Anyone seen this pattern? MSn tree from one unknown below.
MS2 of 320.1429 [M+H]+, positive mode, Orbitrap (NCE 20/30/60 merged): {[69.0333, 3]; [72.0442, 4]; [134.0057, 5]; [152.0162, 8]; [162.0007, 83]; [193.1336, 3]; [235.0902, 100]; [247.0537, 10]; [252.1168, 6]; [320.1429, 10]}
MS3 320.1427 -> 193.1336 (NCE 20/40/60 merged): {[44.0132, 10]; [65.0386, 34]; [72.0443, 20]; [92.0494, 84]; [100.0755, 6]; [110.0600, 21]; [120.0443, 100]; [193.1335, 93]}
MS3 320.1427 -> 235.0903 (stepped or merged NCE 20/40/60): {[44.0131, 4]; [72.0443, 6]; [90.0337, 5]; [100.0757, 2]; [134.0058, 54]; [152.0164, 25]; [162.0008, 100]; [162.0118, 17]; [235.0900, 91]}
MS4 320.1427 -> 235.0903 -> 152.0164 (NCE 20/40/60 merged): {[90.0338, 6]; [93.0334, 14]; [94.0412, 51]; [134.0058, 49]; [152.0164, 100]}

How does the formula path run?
C16H22N3O2S+ -(C5H5NOS)-> C11H17N2O+
C16H22N3O2S+ -(C4H7NO)-> C12H15N2OS+
FORMULA	C16H21N3O2S
SMILES	CCN(CC)C(=O)c1cccc(NC(=S)NC(=O)C2CC2)c1
